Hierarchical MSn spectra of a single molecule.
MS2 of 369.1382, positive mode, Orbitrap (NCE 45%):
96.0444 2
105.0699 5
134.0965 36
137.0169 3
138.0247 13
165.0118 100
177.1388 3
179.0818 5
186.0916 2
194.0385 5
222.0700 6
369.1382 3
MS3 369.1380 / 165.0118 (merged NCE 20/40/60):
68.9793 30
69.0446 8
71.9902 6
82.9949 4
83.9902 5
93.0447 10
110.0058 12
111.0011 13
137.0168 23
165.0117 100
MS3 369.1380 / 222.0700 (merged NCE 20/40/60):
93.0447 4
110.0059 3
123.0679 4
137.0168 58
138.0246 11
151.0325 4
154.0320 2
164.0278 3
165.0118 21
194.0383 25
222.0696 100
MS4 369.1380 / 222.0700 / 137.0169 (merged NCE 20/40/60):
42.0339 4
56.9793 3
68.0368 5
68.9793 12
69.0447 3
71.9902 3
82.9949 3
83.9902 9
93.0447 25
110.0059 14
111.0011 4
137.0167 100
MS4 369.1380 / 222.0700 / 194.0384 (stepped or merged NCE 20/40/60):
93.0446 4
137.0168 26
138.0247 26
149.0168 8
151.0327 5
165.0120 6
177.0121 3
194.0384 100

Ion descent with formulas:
C19H21N4O2S+, minus C12H16N2O gives C7H5N2OS+
C19H21N4O2S+, minus C9H9NO gives C10H12N3OS+, minus C4H7NO gives C6H5N2S+
C19H21N4O2S+, minus C9H9NO gives C10H12N3OS+, minus C2H4 gives C8H8N3OS+
Precursor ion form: [M+H]+
What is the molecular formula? C19H20N4O2S
Suggested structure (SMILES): O=C1NCCCN(C(=O)Cc2csc3nccn23)C1Cc1ccccc1
